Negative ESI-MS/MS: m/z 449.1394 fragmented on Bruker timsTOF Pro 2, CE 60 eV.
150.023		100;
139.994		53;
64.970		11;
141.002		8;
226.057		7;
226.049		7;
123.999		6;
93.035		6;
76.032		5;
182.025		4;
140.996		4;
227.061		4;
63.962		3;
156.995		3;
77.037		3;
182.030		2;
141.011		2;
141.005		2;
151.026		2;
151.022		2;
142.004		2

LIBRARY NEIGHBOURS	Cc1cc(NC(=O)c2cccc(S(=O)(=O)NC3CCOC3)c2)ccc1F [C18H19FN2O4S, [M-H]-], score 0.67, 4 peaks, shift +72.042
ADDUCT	[M+HCOO]-
CANDIDATE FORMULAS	C20H24N2O5S (+1.5 ppm), C10H25FN8O4S2 (-3.0 ppm), C19H25N4O2PS (-5.9 ppm); 159 CHNOPSFCl formulas within 10 ppm
FORMULA	C20H24N2O5S
PRECURSOR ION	C21H25N2O7S-
SMILES	COc1ccc(S(=O)(=O)N2CCOCC2)cc1C(=O)Nc1cc(C)cc(C)c1
